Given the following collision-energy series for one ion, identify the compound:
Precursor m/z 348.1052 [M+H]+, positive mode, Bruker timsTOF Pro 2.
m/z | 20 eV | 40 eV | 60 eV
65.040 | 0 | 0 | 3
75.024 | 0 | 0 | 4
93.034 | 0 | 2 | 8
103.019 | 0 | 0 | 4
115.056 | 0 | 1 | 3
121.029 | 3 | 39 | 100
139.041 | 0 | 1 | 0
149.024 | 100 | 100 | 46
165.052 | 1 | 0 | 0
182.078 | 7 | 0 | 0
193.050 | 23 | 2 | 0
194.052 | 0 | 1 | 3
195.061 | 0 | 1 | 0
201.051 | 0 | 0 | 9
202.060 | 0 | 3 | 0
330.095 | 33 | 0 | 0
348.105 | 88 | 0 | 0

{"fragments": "330.095 C18H14F2NO3+; 193.050 C10H9O4+", "formula": "C18H15F2NO4", "smiles": "O=C(O)c1cccc(C(=O)N2CCOC(c3ccc(F)c(F)c3)C2)c1"}
